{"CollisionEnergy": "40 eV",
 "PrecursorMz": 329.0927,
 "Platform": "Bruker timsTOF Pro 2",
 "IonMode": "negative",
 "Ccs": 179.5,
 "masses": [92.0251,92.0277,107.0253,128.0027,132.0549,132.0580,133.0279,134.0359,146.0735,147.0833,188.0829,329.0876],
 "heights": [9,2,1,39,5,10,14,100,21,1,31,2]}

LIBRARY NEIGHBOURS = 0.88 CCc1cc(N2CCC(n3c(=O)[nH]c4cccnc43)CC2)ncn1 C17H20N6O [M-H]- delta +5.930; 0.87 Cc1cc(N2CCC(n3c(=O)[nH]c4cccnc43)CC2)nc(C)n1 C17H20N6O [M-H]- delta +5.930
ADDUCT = [M-H]-
FORMULA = C15H15ClN6O
PRECURSOR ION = C15H14ClN6O-
FRAGMENTS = 188.0829 C10H10N3O-, 134.0359 C6H4N3O-, 132.0549 C7H6N3-, 128.0027 C4H3ClN3-, 92.0251 C4H2N3-
SMILES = O=c1[nH]c2cccnc2n1C1CCN(c2ncncc2Cl)CC1
